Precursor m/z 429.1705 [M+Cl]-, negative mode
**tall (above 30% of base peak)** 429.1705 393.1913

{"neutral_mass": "394.2005", "candidate_formulas": "C22H26N4O3 (+1.5 ppm), C11H29ClF2N8O3 (-2.1 ppm), C10H26F4N10S (+3.1 ppm), C13H31N8O2PS (-4.4 ppm), C14H31ClN8OS (-4.8 ppm); 39 CHNOPSFCl formulas within 5 ppm", "formula": "C22H26N4O3", "smiles": "O=C(CCNC(=O)C1CCCN1C(=O)Cc1ccccc1)NCc1cccnc1", "instrument": "Orbitrap ID-X", "collision_energy": "NCE 15"}
